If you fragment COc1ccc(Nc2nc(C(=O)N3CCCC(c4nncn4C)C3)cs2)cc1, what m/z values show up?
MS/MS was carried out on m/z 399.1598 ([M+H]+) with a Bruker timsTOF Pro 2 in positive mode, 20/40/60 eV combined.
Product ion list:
{"mz_values": [120.0442, 134.0616, 148.9952, 150.0028, 150.1029, 164.0173, 165.0249, 165.1148, 167.1292, 190.0197, 205.0437, 227.1754, 233.0383, 399.1611], "intensity_values": [2, 8, 2, 2, 7, 6, 24, 2, 3, 8, 24, 3, 35, 100]}
Collision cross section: 196.1
